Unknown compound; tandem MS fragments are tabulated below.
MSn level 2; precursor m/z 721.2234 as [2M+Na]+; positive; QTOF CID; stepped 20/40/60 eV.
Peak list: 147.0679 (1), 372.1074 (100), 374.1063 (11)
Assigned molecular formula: C15H21F2NO4S. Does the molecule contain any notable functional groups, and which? methoxy, sulfonamide, benzene ring, morpholine, aryl fluoride. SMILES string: COCC1CN(S(=O)(=O)Cc2c(F)cccc2F)CC(C)(C)O1.
